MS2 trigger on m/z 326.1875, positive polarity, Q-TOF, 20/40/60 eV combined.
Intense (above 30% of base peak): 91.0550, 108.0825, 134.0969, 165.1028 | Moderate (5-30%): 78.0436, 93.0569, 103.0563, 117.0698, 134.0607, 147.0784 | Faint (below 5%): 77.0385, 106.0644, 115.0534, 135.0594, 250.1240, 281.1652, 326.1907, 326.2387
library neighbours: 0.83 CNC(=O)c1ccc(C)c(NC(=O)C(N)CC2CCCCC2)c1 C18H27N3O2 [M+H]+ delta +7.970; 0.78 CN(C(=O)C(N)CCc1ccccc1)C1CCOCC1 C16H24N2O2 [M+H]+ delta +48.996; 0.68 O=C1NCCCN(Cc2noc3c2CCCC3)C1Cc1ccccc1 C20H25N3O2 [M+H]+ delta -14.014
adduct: [M+H]+
candidate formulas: C11H25ClFN7O (+2.8 ppm), C19H23N3O2 (+3.7 ppm), C14H21F2N7 (-7.5 ppm), C12H28FN5S2 (+9.9 ppm); 26 CHNOPSFCl formulas within 10 ppm
formula: C19H23N3O2
diagnostic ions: 91.0550 = benzyl/tropylium, 77.0385 = phenyl
groups: amide, primary amine, benzene ring
name: 4-[(2R)-2-amino-4-phenylbutanamido]-N,3-dimethylbenzamide
smiles: CNC(=O)c1ccc(NC(=O)C(N)CCc2ccccc2)c(C)c1
